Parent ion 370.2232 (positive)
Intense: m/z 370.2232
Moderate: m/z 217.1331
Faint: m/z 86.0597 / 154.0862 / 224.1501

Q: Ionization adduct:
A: [M+H]+
Q: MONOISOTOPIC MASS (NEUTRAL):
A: 369.2165
Q: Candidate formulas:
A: C15H28ClN9 (+0.8 ppm), C20H27N5O2 (-1.5 ppm), C11H29FN9O2P (-1.8 ppm), C19H31NO6 (+2.1 ppm), C12H29ClFN9O (-2.3 ppm); 18 CHNOPSFCl formulas within 5 ppm
Q: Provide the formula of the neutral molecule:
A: C20H27N5O2
Q: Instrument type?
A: Orbitrap ID-X
Q: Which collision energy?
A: NCE 20
